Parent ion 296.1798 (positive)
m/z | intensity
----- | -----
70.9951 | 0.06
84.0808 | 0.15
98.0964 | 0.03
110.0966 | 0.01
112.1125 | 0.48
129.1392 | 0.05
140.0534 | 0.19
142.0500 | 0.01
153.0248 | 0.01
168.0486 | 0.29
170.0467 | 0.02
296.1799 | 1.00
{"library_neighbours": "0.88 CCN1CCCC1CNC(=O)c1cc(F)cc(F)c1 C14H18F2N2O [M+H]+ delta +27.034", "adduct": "[M+H]+", "formula": "C15H25N3OS", "rdbe": "5", "smiles": "CCN1CCCC1CNC(=O)Cc1csc(C(C)C)n1", "instrument": "Bruker timsTOF Pro 2", "collision_energy": "stepped 20/40/60 eV", "ccs": "171.0"}
